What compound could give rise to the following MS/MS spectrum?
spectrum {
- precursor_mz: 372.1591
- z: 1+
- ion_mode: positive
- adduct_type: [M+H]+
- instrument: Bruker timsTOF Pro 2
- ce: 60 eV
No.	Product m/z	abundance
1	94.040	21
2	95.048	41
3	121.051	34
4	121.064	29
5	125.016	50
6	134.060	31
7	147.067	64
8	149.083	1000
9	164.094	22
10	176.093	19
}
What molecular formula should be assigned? C19H22ClN5O. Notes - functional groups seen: aniline nitrogen; benzene ring; aryl chloride. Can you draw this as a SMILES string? CCc1nnc2ccc(NCC3(c4cccc(Cl)c4)CCOCC3)nn12.
